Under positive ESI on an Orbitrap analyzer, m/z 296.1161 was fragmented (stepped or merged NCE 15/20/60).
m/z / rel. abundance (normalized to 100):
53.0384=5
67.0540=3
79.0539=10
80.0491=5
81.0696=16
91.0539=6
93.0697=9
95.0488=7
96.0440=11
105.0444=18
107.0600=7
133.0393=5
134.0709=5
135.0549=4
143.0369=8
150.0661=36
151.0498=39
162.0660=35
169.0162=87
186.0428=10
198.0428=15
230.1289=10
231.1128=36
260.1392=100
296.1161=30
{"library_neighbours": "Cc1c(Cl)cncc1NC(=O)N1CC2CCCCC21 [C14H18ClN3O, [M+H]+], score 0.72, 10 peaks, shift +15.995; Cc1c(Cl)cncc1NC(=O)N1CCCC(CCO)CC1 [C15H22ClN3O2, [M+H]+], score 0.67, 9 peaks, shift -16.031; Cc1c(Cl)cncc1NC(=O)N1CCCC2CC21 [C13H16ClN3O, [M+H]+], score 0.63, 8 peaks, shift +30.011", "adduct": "[M+H]+", "neutral_mass": "295.1088", "formula": "C14H18ClN3O2", "neutral_losses": "ClH (hydrogen chloride) to 260.1392", "smiles": "Cc1c(Cl)cncc1NC(=O)N1CCC12CCOCC2"}
